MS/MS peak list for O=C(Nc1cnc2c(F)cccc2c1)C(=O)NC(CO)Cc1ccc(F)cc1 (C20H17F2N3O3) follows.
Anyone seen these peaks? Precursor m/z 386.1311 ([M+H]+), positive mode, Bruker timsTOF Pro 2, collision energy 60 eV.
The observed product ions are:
strong (>30%): 169.0402 189.0465
medium (5-30%): 114.0343 [C8H4N+] 141.0452 [C9H5N2+]
weak (<5%): 109.0453 [C7H6F+] 197.0467
Ion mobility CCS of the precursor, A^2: 194.8
